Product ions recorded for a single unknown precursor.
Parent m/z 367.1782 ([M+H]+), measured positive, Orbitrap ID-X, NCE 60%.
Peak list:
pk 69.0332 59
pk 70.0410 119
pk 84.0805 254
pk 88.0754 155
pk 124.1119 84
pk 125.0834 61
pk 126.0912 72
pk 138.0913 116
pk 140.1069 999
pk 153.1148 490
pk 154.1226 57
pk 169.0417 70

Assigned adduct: [M+H]+. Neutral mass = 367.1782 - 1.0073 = 366.1709 Da.
31 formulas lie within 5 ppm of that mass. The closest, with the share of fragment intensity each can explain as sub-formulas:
C10H23FN10O2S -0.3 ppm, 100%
C19H27ClN2O3 -0.3 ppm, 100%
C14H24F2N4O5 -1.5 ppm, 100%
C13H22N10OS +2.9 ppm, 100%
While C19H27ClN2O3 and C14H24F2N4O5 explain an equal share of the peaks, the assignment goes to C19H27ClN2O3 (-0.3 ppm, RDBE 7).
Explained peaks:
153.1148 C9H15NO+, loss of C10H13ClNO2
140.1069 C8H14NO+, loss of C11H14ClNO2
138.0913 C8H12NO+, loss of C11H16ClNO2
124.1119 C8H14N+, loss of C11H14ClNO3
88.0754 C4H10NO+, loss of C15H18ClNO2
84.0805 C5H10N+, loss of C14H18ClNO3
70.0410 C4H6O+, loss of C15H22ClN2O2
Substructure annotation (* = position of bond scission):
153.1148 *CC1(N2CCOCC2)CCC1
140.1069 *C1(N2CCOCC2)CCC1
138.0913 *C1(N2CCOCC2)CCC1
88.0754 *N1CCOCC1
Confirmed: CC(C)(Oc1ccc(Cl)cc1)C(=O)NCC1(N2CCOCC2)CCC1 (C19H27ClN2O3).
